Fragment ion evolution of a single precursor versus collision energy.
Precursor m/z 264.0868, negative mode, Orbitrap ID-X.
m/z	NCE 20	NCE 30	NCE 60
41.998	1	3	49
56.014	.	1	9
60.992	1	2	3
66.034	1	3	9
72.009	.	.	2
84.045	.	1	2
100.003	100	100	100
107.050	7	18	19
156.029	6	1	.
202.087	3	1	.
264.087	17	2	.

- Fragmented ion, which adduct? [M-H]-
- Main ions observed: 107.050 C7H7O-, 100.003 C3H2NO3-, 41.998 CNO-
- What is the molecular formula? C13H15NO5
- 2D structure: O=C(O)C1C(O)CCN1C(=O)OCc1ccccc1
